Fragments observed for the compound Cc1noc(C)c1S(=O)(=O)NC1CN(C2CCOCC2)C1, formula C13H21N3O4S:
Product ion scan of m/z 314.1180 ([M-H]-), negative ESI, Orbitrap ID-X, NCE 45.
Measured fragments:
63.962:36[O2S-] 64.970:36[HO2S-] 95.061:13[C5H7N2-] 96.045:8[C5H6NO-] 105.996:20[C2H4NO2S-] 110.060:4[C6H8NO-] 122.048:4 137.071:3 160.007:3[C5H6NO3S-] 201.033:100[C7H9N2O3S-] 219.080:21[C8H15N2O3S-] 314.117:21[C13H20N3O4S-]
